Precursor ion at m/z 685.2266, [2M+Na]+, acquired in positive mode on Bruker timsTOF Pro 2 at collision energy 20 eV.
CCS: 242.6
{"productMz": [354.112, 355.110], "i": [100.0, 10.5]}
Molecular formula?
C16H18ClN5O
